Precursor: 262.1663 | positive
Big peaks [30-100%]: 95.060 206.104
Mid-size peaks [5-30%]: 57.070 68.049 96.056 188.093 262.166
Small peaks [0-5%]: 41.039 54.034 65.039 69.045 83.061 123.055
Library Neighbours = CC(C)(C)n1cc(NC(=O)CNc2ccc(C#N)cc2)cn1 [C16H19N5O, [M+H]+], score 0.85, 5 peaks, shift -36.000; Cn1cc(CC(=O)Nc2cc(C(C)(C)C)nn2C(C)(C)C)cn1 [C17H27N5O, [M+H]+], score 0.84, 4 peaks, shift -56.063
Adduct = [M+H]+
Neutral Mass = 261.1590
Candidate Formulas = C13H19N5O (+0.2 ppm), C13H27NS2 (+2.0 ppm), C10H20FN5O2 (-4.1 ppm)
Formula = C13H19N5O
Fragments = 206.104 C9H12N5O+, 188.093 C9H10N5+, 96.056 C4H6N3+, 95.060 C5H7N2+, 57.070 C4H9+
Neutral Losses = C4H8 (butene) to 206.104
Diagnostic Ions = 57.070 = butyl cation
Smiles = Cc1cnn(CC(=O)Nc2cnn(C(C)(C)C)c2)c1
Instrument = Orbitrap ID-X, MSn scans merged into one pseudo-MS2
Collision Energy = stepped or merged NCE 15/20/40/60
